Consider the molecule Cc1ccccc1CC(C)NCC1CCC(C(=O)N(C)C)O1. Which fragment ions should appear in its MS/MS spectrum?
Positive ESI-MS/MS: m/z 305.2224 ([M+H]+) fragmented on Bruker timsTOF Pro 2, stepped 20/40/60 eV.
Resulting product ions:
x 72.0444; ab 9; ion C3H6NO+
x 77.0386; ab 7; ion C6H5+
x 79.0544; ab 7; ion C6H7+
x 105.0703; ab 100; ion C8H9+
x 133.1016; ab 8; ion C10H13+
x 156.1025; ab 33; ion C8H14NO2+
x 173.1290; ab 6; ion C8H17N2O2+
x 305.2230; ab 96; ion C18H29N2O2+
